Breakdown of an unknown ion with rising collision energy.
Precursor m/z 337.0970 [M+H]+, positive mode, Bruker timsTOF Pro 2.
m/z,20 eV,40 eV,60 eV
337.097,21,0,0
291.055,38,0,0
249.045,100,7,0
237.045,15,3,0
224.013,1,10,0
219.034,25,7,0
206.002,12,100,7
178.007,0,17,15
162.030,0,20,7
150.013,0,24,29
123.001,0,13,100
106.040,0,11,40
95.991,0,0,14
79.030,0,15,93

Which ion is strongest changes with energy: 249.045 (C10H9N4O2S+) at the low end, 123.001 (C5H3N2S+) at the high end.
- Note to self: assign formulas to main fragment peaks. 291.055 C12H11N4O3S+, 249.045 C10H9N4O2S+, 237.045 C9H9N4O2S+, 219.034 C9H7N4OS+, 206.002 C8H4N3O2S+, 178.007 C7H4N3OS+, 150.013 C6H4N3S+, 123.001 C5H3N2S+
- Top-ranked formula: C14H16N4O4S
- Tentative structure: CCOC(=O)CCN(C)C(=O)c1coc(Sc2ncccn2)n1
- Compound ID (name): ethyl 3-{N-methyl-1-[2-(pyrimidin-2-ylsulfanyl)-1,3-oxazol-4-yl]formamido}propanoate
